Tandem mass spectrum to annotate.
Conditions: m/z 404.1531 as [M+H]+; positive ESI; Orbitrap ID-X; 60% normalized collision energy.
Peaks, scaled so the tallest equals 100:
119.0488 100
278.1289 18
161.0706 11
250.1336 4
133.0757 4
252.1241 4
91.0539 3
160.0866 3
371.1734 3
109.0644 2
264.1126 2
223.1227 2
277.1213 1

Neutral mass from [M+H]+: 404.1531 - 1.0073 = 403.1458 Da.
The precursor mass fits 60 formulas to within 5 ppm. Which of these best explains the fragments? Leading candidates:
C19H19F2N5O3 +0.6 ppm, 98%
C24H22ClN3O +1.7 ppm, 96%
C22H21N5OS -2.1 ppm, 100%
C23H22N3O2P +2.1 ppm, 96%
C13H20F2N9O2P +3.1 ppm, 98%
Candidates C22H21N5OS and C19H19F2N5O3 explain the spectrum equally; C22H21N5OS is correct (-2.1 ppm, RDBE 15).
Annotated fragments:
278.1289 C17H16N3O+, loss of C5H6N2S
250.1336 C16H16N3+, loss of C6H6N2OS
133.0757 C8H9N2+, loss of C14H13N3OS
119.0488 C8H7O+, loss of C14H15N5S
91.0539 C7H7+, loss of C15H15N5OS
Q: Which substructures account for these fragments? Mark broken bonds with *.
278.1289 *Cc1nc2cc(NC(=O)c3ccc(C)cc3)ccc2n1C
133.0757 *c1ccc2c(c1)nc(*)n2C
119.0488 *C(=O)c1ccc(C)cc1
91.0539 *c1ccc(C)cc1
Final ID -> Cc1ccc(C(=O)Nc2ccc3c(c2)nc(CSc2nccc(C)n2)n3C)cc1 | C22H21N5OS
Alternative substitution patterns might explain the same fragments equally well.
